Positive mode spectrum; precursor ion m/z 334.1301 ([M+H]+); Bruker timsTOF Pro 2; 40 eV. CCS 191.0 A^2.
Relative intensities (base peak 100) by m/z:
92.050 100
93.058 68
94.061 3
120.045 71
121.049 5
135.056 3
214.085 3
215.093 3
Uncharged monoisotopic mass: 333.1226. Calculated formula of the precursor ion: C18H16N5O2+. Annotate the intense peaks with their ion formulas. 215.093 C11H11N4O+; 93.058 C6H7N+; 92.050 C6H6N+. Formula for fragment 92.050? C6H6N+. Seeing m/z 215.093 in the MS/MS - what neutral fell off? C7H5NO. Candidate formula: C18H15N5O2. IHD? 14. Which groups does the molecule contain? benzene ring, pyridine, imidazole. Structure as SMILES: Cc1cnccc1-c1nc(-c2cccc(-n3c(C)c[nH]c3=O)c2)no1.
